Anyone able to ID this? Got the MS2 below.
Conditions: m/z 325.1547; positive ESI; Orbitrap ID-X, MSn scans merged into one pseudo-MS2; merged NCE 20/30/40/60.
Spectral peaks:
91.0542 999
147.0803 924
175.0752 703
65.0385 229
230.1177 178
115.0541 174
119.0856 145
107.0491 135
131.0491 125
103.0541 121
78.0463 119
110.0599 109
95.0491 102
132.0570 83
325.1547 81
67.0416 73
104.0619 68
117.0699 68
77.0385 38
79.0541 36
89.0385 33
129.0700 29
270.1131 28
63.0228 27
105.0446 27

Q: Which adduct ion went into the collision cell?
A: [M+H]+
Q: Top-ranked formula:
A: C19H20N2O3
Q: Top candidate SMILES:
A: COc1ccccc1C1(C(=O)N2CC(Oc3ccncc3)C2)CC1
